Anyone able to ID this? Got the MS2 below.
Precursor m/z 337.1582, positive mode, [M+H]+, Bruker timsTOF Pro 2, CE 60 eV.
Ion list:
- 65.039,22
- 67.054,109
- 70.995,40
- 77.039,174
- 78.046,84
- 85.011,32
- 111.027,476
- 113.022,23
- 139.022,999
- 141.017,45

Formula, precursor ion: C17H25N2O3S+. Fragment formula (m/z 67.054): C5H7+. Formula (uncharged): C17H24N2O3S. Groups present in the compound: amide, piperidine, morpholine, thiophene. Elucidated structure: Cc1cc(C(=O)N2CCCC(C(=O)N3CCOCC3)C2)c(C)s1.
